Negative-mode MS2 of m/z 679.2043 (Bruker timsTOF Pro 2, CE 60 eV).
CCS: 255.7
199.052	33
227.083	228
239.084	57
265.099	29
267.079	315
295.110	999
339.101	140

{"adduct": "[2M-H]-", "formula": "C18H16N2O5", "rdbe": "12", "smiles": "c1cc2c(cc1-c1cccc(NC(=O)C3CC3C(=O)O)n1)OCCO2"}
